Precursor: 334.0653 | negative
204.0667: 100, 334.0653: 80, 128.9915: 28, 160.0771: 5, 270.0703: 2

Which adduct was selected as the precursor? [M-H]-. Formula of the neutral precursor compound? C17H15ClFNO3. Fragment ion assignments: 204.0667 C11H10NO3-; 160.0771 C10H10NO-; 128.9915 C6H3ClF-. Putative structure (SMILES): CC(Cc1ccc(NC(=O)c2ccc(Cl)cc2F)cc1)C(=O)O. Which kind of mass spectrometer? Bruker timsTOF Pro 2. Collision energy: 20 eV. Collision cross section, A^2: 182.9.
